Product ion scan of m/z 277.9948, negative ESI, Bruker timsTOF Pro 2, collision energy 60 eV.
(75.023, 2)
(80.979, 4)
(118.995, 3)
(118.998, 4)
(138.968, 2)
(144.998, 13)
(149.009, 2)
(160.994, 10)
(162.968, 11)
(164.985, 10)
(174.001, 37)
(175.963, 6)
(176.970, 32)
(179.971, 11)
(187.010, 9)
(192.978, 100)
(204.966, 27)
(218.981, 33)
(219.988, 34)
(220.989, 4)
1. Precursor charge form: [M-H]-
2. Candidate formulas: C12H9NO3S2 (-1.1 ppm), C7HF4N5O3 (+1.9 ppm), C10F3N5O2 (+6.0 ppm), C6H7Cl2N7O2 (-6.3 ppm), C8H10Cl2F3NO2 (-7.1 ppm); 46 CHNOPSFCl formulas within 10 ppm
3. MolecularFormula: C12H9NO3S2
4. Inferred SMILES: Cc1nc2c(cc(OCC(=O)O)c3ccsc32)s1
